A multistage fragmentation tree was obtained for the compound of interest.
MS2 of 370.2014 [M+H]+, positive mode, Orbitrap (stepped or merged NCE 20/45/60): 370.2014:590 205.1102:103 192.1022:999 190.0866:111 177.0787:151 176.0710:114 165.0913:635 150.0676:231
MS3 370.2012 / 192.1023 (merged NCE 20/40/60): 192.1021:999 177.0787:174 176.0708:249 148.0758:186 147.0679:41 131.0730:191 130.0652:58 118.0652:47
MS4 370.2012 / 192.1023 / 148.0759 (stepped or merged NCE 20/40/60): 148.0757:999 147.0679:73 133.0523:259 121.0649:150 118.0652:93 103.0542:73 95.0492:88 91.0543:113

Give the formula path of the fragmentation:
C22H28NO4+, minus C11H14O2 gives C11H14NO2+, minus C2H4O gives C9H10NO+
- Formula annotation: C22H27NO4
- What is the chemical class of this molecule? Alkaloids and derivatives > Protoberberine alkaloids and derivatives
- Output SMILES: COc1cc2c(cc1OC)C1C(C)c3ccc(OC)c(OC)c3CN1CC2
- What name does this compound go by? Corydaline
- Source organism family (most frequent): Papaveraceae
